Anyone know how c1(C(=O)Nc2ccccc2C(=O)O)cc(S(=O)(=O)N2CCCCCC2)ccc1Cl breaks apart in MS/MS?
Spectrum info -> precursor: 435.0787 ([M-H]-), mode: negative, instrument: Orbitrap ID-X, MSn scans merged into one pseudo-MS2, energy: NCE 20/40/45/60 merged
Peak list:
High (> 30 %)	210.056 [C13H8NO2-] 435.079 [C20H20ClN2O5S-]
Mid (5–30 %)	41.998 [CNO-] 63.962 [O2S-] 118.030 [C7H4NO-] 162.019 [C8H4NO3-] 165.058 166.066 168.046 181.053 182.061 193.053 209.048 327.117 [C18H19N2O2S-] 355.112 [C19H19N2O3S-]
Low (≤ 5 %)	41.003 64.970 [HO2S-] 140.051 162.059 [C6H12NO2S-] 272.051 [C12H15ClNO2S-]
